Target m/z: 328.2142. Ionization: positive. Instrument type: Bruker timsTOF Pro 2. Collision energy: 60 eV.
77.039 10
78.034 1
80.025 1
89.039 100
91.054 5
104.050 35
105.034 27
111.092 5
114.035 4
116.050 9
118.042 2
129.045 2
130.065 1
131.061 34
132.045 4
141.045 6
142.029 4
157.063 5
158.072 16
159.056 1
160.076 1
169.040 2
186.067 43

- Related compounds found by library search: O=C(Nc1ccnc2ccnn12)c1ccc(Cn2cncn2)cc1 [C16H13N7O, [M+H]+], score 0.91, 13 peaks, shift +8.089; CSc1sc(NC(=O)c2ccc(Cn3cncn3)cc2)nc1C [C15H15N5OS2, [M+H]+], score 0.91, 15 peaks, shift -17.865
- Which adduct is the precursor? [M+H]+
- What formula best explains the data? C18H25N5O
- Best-matching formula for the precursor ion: C18H26N5O+
- Top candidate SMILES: CCCN1CCCN(C(=O)c2ccc(Cn3cncn3)cc2)CC1
